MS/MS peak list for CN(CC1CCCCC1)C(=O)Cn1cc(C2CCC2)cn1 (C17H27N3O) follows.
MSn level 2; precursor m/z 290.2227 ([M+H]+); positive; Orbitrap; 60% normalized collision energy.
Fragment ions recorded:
High, 30-100%	135.0923 [C8H11N2+], 107.0608 [C6H7N2+], 55.0544 [C4H7+]
Mid, 5-30%	121.0652 [C8H9O+], 97.1014 [C7H13+], 81.0449 [C4H5N2+], 80.0497 [C5H6N+], 58.0653 [C3H8N+], 53.0388 [C4H5+], 44.0496 [C2H6N+]
Low, 0-5%	91.0544 [C7H7+], 82.0653 [C5H8N+]
